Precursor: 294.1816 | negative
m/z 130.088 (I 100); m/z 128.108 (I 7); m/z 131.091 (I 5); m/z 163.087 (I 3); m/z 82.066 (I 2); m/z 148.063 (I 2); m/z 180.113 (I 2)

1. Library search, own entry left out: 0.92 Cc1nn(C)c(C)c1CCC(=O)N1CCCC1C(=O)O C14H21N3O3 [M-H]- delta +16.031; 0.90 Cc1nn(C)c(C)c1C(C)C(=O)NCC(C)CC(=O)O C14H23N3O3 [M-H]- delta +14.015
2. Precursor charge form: [M-H]-
3. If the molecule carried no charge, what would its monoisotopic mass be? 295.1896
4. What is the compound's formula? C15H25N3O3
5. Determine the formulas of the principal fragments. 130.088 C6H12NO2-, 128.108 C7H14NO-
6. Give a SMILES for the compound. C(=O)(CCc1c(C)nn(C)c1C)NC(CC(C)C)C(=O)O
7. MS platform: Bruker timsTOF Pro 2
8. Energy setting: 40 eV
9. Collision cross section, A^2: 173.8
